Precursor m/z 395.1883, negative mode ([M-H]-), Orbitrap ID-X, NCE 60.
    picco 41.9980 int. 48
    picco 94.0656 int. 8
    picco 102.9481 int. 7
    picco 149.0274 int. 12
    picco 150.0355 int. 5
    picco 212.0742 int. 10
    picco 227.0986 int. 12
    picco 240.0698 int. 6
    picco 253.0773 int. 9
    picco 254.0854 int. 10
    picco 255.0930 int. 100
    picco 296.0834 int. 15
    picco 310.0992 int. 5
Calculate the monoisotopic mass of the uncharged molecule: 396.1962
Give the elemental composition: C22H25FN4O2
Give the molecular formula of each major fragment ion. 310.0992 C17H13FN3O2-; 227.0986 C14H12FN2-; 94.0656 C6H8N-; 41.9980 CNO-
Inferred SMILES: Cc1[nH]c(C=C2C(=O)Nc3ccc(F)cc32)c(C)c1C(=O)NCCN1CCCC1
Which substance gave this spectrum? Toceranib
